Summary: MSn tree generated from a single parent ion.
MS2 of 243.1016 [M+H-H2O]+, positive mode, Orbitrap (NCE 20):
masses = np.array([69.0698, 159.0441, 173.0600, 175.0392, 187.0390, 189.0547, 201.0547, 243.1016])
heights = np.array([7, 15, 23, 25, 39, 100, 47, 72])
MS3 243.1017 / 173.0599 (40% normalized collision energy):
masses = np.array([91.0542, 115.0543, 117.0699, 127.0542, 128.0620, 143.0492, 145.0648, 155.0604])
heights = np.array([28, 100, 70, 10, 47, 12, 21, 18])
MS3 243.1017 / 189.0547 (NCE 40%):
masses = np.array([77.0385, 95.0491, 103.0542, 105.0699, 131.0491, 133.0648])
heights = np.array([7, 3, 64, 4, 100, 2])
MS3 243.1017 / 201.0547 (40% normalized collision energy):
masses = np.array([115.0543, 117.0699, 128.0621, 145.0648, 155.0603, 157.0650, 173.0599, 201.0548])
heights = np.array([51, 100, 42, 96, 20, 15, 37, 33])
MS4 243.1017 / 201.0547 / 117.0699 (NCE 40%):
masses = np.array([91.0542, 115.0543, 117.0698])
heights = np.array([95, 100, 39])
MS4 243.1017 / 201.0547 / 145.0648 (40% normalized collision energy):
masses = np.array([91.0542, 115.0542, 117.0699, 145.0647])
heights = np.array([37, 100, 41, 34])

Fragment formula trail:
C15H15O3+, minus C4H6O gives C11H9O2+
C15H15O3+, minus C4H6 gives C11H9O3+
C15H15O3+, minus C3H6 gives C12H9O3+, minus C3O3 gives C9H9+
C15H15O3+, minus C3H6 gives C12H9O3+, minus C2O2 gives C10H9O+
Formula	C15H16O4
Np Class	Shikimates and Phenylpropanoids > Coumarins > Simple coumarins
Smiles	O(C)c1ccc2ccc(=O)oc2c1CC(O)C(=C)C
Name	Auraptenol
